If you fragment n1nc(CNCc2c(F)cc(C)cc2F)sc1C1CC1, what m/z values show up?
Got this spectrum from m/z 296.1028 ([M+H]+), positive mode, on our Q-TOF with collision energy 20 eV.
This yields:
medium: 296.1030 [C14H16F2N3S+]
large: 127.0328 [C5H7N2S+]	141.0516 [C8H7F2+]	170.0780 [C9H10F2N+]
